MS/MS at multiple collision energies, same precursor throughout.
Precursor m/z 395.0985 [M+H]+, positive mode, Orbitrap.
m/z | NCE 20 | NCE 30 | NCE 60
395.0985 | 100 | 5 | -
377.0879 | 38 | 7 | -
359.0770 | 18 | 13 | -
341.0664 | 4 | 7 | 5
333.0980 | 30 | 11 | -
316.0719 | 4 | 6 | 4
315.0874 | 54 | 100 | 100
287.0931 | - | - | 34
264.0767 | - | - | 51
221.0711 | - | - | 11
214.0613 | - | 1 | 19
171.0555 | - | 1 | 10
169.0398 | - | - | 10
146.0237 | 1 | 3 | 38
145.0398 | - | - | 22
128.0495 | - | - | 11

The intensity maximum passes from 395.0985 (C19H15N4O6+) at low energy to 315.0874 (C18H11N4O2+) at high energy.
- MolecularFormula: C19H14N4O6
- Structural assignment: O=C(O)c1cc(Nc2ccccc2C(=O)O)nc(Nc2ccccc2C(=O)O)n1
